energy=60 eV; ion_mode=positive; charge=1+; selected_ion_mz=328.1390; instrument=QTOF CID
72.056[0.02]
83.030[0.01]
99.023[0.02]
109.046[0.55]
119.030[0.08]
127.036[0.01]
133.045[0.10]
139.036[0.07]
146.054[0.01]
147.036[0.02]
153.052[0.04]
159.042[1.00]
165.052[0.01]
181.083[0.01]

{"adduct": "[M+H]+", "formula": "C14H16F3N5O", "name": "N-{2-methyl-1-[4-(trifluoromethyl)phenyl]propan-2-yl}-2-(1H-1,2,3,4-tetrazol-1-yl)acetamide", "smiles": "FC(F)(F)c1ccc(CC(C)(C)NC(=O)Cn2cnnn2)cc1"}
